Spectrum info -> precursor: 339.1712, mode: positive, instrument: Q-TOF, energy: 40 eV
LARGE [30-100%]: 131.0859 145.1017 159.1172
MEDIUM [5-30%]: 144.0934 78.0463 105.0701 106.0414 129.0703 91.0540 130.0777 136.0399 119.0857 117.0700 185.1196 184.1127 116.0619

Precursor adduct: [M+H]+
Which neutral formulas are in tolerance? C20H22N2O3 (+2.6 ppm), C10H23FN8O2S (-2.8 ppm), C8H22F4N8S (+4.4 ppm), C13H27FN4OS2 (+8.6 ppm), C13H27N2O6P (+9.6 ppm); 45 CHNOPSFCl formulas within 10 ppm
Which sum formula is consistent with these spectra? C20H22N2O3
MS2 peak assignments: 159.1172 C12H15+; 145.1017 C11H13+; 131.0859 C10H11+
Fragment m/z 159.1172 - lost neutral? C8H8N2O3
Any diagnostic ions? 91.0540 = benzyl/tropylium
Propose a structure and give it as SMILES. Cc1cc(C)cc(C2(C(=O)NCc3ccc([N+](=O)[O-])cc3)CCC2)c1
